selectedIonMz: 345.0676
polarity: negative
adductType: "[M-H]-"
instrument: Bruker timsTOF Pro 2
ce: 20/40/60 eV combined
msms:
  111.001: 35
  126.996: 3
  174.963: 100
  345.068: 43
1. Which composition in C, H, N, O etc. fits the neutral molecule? C14H19ClN2O4S
2. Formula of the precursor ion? C14H18ClN2O4S-
3. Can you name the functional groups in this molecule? amide, alcohol, sulfonamide, benzene ring, aryl chloride
4. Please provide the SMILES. CC1(NC(=O)C(CO)NS(=O)(=O)c2ccc(Cl)cc2)CCC1
